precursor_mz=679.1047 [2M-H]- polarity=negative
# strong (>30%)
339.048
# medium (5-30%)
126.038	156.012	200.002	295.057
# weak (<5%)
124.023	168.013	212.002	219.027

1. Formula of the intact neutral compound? C14H16N2O4S2
2. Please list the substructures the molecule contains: carboxylic acid; sulfonamide; benzene ring; thiazole
3. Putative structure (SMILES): c1(CC)cnc(CCNS(=O)(=O)c2cccc(C(=O)O)c2)s1
4. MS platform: Bruker timsTOF Pro 2
5. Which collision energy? 20/40/60 eV combined
6. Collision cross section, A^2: 239.5
